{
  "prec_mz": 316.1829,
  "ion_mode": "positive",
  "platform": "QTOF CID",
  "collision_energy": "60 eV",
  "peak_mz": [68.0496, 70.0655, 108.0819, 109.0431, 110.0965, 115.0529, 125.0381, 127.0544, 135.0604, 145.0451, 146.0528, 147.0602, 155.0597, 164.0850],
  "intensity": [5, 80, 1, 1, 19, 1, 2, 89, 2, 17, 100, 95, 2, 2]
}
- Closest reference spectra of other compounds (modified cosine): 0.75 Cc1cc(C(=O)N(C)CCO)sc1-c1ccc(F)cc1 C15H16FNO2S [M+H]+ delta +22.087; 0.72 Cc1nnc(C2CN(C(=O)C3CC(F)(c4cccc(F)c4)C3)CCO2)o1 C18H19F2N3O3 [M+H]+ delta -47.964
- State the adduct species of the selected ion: [M+H]+
- Possible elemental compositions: C8H23F2N9S (-2.8 ppm), C18H22FN3O (+3.0 ppm), C13H28F2NO3P (-5.9 ppm); 23 CHNOPSFCl formulas within 10 ppm
- What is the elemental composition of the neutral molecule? C18H22FN3O
- Molecular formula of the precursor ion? C18H23FN3O+
- Give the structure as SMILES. O=C(NCC1CCN1C1CC1)NC1C2Cc3cc(F)ccc3C21
